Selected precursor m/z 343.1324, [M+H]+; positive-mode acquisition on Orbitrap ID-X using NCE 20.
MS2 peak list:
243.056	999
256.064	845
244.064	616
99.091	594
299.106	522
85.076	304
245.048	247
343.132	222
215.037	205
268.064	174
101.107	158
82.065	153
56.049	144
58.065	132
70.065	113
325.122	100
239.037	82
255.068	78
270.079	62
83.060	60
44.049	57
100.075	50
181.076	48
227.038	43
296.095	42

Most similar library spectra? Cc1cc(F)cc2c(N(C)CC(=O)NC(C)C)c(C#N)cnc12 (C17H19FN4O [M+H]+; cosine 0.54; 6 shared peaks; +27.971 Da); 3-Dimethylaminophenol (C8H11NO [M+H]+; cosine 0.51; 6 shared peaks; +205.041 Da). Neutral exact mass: 342.1247. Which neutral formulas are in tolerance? C21H20F2S (-0.7 ppm), C18H19ClN4O (+1.1 ppm), C16H23FN2OS2 (+4.5 ppm); 39 CHNOPSFCl formulas within 5 ppm. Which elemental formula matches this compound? C18H19ClN4O. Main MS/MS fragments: 299.106 C16H16ClN4+; 268.064 C15H11ClN3+; 256.064 C14H11ClN3+; 244.064 C13H11ClN3+; 215.037 C12H8ClN2+; 101.107 C5H13N2+; 99.091 C5H11N2+; 85.076 C4H9N2+. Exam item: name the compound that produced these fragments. Clozapine N-oxide. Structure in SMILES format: C[N+]1([O-])CCN(C2=Nc3cc(Cl)ccc3Nc3ccccc32)CC1.
